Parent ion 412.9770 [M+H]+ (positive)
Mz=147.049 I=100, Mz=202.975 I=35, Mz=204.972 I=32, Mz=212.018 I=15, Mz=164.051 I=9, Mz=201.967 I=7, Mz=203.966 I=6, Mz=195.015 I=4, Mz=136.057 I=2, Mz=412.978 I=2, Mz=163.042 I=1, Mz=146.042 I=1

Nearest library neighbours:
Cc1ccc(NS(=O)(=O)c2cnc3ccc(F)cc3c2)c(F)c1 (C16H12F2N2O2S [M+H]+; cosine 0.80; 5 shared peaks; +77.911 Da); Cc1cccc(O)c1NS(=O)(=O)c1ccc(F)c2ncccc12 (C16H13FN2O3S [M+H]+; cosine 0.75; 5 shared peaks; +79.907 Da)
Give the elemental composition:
C16H11BrF2N2O2S
Note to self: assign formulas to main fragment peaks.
212.018 C9H7FNO2S+
Suggested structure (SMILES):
CN(c1ccc(Br)cc1F)S(=O)(=O)c1cnc2ccc(F)cc2c1
Instrument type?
Bruker timsTOF Pro 2
Energy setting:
40 eV
CCS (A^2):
181.5
